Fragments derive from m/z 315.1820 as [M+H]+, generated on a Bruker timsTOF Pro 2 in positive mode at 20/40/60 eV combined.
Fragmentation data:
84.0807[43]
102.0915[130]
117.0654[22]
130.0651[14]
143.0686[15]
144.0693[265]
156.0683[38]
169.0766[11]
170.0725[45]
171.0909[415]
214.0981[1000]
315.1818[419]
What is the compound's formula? C17H22N4O2. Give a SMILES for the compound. CC(NC(=O)N1CCCC1CO)c1cccc(-n2ccnc2)c1.
